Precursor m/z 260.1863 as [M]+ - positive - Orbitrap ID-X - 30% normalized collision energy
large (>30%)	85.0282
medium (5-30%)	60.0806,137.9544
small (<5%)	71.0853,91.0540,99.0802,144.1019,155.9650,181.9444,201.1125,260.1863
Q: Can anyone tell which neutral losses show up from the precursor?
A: C3H9N (trimethylamine) to 201.1125
Q: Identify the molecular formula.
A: C13H26NO4+
Q: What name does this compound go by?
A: (R)-3-CARBOXY-2-(HEXANOYLOXY)-N,N,N-TRIMETHYLPROPAN-1-AMINIUM
Q: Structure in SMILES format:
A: CCCCCC(=O)OC(CC(=O)O)C[N+](C)(C)C
